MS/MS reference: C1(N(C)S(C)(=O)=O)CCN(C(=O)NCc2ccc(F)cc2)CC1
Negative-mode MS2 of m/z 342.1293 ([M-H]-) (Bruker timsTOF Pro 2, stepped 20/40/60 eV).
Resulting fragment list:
108.0122 / 35
108.0159 / 13
122.0404 / 6
122.0436 / 6
150.0337 / 9
150.0366 / 9
264.1524 / 19
342.1314 / 100
CCS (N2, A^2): 182.4
